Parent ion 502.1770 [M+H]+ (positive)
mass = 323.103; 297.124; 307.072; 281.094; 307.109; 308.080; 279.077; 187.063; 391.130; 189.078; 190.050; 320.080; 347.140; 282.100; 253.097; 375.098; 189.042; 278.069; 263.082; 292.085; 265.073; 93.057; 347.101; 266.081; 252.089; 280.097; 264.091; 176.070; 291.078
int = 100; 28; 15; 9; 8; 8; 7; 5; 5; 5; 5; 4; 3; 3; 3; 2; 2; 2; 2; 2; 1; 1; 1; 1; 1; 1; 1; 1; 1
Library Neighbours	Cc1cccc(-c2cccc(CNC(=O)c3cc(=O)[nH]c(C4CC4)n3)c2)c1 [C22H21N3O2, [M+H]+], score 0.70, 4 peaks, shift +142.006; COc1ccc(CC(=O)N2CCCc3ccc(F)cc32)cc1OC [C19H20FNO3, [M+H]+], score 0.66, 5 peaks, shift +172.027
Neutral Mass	501.1700
Formula	C28H24FN3O5
Class	Ethers
Smiles	COc1cc2nccc(Oc3ccc(NC(=O)C4(C(=O)Nc5ccc(F)cc5)CC4)cc3)c2cc1OC
Name	Cabozantinib
Instrument	Orbitrap ID-X
Collision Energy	60% (normalized)
